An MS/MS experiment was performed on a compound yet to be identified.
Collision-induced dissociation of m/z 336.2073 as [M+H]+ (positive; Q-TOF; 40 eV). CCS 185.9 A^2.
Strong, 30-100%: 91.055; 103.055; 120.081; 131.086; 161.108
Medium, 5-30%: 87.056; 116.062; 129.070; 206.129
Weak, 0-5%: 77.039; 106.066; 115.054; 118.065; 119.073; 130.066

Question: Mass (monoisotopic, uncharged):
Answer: 335.1998
Question: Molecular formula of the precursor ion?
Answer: C21H26N3O+
Question: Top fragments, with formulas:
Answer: 161.108 C10H13N2+; 131.086 C10H11+; 129.070 C10H9+; 120.081 C8H10N+; 116.062 C9H8+; 103.055 C8H7+; 91.055 C7H7+; 87.056 C3H7N2O+
Question: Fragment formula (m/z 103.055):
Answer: C8H7+
Question: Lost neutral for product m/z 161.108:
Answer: C11H13NO
Question: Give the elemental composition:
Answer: C21H25N3O
Question: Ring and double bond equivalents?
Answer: 11
Question: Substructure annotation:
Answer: amide, tertiary amine, benzene ring, pyridine, pyrrolidine
Question: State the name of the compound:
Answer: N-(1-phenylcyclobutyl)-2-[3-(pyridin-4-yl)pyrrolidin-1-yl]acetamide
Question: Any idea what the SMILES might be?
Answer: O=C(CN1CCC(c2ccncc2)C1)NC1(c2ccccc2)CCC1
